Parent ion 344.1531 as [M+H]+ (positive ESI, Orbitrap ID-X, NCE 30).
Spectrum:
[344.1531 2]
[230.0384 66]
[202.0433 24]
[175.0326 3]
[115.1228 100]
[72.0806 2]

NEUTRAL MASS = 343.1467
PRECURSOR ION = C17H22N5OS+
FORMULA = C17H21N5OS
SMILES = CCN1CCN(C(c2ccccc2)c2sc3ncnn3c2O)CC1
